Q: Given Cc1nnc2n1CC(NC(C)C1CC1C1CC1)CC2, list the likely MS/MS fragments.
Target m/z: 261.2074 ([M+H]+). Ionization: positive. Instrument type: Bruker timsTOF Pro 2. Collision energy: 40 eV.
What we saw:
65.0387 (7) (C5H5+); 67.0552 (62) (C5H7+); 77.0400 (6) (C6H5+); 78.0344 (4); 79.0547 (29) (C6H7+); 81.0706 (55) (C6H9+); 91.0556 (10) (C7H7+); 94.0784 (8) (C7H10+); 98.0716 (28) (C4H8N3+); 107.0878 (6) (C8H11+); 109.1024 (23) (C8H13+); 110.0721 (48) (C5H8N3+); 124.0879 (3) (C6H10N3+); 134.0720 (9) (C7H8N3+); 136.0877 (100) (C7H10N3+); 153.1148 (16) (C7H13N4+)
CCS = 167.1
